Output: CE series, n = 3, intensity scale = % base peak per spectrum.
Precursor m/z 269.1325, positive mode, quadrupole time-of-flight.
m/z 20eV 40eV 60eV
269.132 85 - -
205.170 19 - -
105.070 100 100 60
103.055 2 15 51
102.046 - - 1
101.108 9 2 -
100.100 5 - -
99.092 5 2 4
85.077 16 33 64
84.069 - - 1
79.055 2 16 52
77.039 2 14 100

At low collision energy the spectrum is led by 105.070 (C8H9+); at high energy, 77.039 (C6H5+) takes over.
{"adduct": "[M+H]+", "formula": "C13H20N2O2S", "smiles": "CC1CNCCN1S(=O)(=O)CCc1ccccc1"}
